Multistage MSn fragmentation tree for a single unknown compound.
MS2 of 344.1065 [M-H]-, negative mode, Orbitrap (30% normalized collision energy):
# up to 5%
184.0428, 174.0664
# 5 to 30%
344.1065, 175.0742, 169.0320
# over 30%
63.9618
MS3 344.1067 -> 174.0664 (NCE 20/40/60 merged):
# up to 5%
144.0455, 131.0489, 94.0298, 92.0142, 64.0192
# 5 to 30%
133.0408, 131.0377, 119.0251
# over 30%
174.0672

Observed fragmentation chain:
C17H18N3O3S- -(C8H10O2S)-> C9H8N3O-
What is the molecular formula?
C17H19N3O3S
Output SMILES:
Cc1cccc(CS(=O)(=O)NCc2ccc(-c3ccnn3C)o2)c1
